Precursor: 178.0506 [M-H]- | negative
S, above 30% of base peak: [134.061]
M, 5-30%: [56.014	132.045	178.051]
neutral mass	179.0582
candidate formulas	C7H11F2NS (-0.8 ppm), C9H9NO3 (-2.0 ppm), C4H10ClN5O (+2.7 ppm)
formula	C9H9NO3
fragments	134.061 C8H8NO-; 132.045 C8H6NO-; 56.014 C2H2NO-
neutral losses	CO2 (carbon dioxide) to 134.061, CH2O2 (formic acid (or H2O + CO)) to 132.045
rdbe	6
class	Benzenoids > Benzene and substituted derivatives > Benzoic acids and derivatives
np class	Amino acids and Peptides > Small peptides > Aminoacids
smiles	O=C(O)CNC(=O)c1ccccc1
name	Hippuric acid
reported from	Homo sapiens
instrument	Orbitrap ID-X
collision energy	30% (normalized)
